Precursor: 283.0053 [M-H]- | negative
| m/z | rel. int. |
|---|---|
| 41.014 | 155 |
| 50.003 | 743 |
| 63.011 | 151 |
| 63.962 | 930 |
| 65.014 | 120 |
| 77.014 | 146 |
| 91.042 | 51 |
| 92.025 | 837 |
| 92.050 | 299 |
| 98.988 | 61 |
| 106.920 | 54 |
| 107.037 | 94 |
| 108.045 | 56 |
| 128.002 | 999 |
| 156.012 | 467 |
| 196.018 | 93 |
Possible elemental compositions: C7H7ClF2N4O4 (+0.7 ppm), C12H6F2O6 (-2.4 ppm), C10H9ClN4O2S (-3.2 ppm); 26 CHNOPSFCl formulas within 5 ppm. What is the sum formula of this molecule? C10H9ClN4O2S. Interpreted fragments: 128.002 C4H3ClN3-; 92.025 C4H2N3-; 63.962 O2S-. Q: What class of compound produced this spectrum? Benzenesulfonamides. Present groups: aniline nitrogen; sulfonamide; benzene ring; aryl chloride. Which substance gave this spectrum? Sulfachloropyridazine. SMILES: Nc1ccc(S(=O)(=O)Nc2ccc(Cl)nn2)cc1. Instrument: Orbitrap ID-X. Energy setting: NCE 60.
